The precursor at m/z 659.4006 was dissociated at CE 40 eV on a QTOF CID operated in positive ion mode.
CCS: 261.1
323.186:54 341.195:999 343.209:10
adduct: [2M+Na]+
formula: C17H26N4O2
fragments: 341.195 C17H26N4NaO2+
rdbe: 7
